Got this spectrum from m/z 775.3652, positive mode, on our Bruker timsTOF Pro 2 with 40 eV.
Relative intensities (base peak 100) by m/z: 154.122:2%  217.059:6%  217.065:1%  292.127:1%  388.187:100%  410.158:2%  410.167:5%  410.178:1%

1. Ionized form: [2M+H]+
2. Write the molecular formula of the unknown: C20H25N3O5
3. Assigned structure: c1ccc(C(=O)N2CC(C)OC3(CCOCC3)C2)cc1OCc1noc(C)n1
